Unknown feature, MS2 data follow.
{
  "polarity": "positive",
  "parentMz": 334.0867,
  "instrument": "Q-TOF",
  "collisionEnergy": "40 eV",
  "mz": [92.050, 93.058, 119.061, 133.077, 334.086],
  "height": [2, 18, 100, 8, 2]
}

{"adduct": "[M+H]+", "neutral_mass": "333.0783", "fragments": "133.077 C8H9N2+; 119.061 C7H7N2+; 93.058 C6H7N+", "formula": "C15H15N3O4S", "rdbe": "10", "smiles": "COC(=O)c1ccc(S(=O)(=O)N2c3ccncc3CC2C)cn1", "name": "methyl 5-({2-methyl-1H,2H,3H-pyrrolo[3,2-c]pyridin-1-yl}sulfonyl)pyridine-2-carboxylate"}
